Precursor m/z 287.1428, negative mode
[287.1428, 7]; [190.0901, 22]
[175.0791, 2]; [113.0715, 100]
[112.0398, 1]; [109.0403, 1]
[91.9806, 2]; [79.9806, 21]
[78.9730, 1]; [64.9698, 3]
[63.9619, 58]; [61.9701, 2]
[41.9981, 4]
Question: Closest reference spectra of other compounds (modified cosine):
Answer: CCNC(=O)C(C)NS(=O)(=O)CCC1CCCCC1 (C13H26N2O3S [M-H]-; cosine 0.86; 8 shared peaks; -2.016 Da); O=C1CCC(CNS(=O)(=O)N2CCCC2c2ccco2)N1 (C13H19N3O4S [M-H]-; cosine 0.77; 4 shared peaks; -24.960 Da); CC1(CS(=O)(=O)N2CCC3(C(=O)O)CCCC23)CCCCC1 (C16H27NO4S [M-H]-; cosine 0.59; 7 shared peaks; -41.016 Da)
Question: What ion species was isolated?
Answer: [M-H]-
Question: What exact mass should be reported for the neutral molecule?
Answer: 288.1508
Question: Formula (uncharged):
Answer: C13H24N2O3S
Question: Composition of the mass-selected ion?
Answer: C13H23N2O3S-
Question: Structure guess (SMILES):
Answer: O=C1CC(CNS(=O)(=O)CCC2CCCCC2)CN1
Question: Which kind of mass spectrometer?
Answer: Orbitrap ID-X
Question: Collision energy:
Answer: NCE 45
